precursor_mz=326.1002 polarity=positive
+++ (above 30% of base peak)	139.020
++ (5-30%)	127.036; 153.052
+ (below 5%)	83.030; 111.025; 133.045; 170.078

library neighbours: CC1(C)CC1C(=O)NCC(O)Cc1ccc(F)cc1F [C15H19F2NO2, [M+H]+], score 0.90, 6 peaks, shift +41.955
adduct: [M+H]+
candidate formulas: C16H14F3NO3 (+1.1 ppm), C19H16FNOS (-2.3 ppm), C14H11F4N5 (-6.6 ppm); 63 CHNOPSFCl formulas within 10 ppm
formula: C16H14F3NO3
rdbe: 9
groups: amide, phenol, alcohol, benzene ring, aryl fluoride
smiles: O=C(NCC(O)Cc1ccc(F)cc1F)c1ccc(O)cc1F
instrument: Bruker timsTOF Pro 2
collision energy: 40 eV
ccs: 170.5
